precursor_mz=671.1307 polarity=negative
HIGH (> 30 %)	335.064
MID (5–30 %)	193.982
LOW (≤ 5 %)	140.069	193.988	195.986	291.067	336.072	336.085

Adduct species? [2M-H]-. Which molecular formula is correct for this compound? C16H17ClN2O2S. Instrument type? Bruker timsTOF Pro 2. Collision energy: 20/40/60 eV combined. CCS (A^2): 255.6.
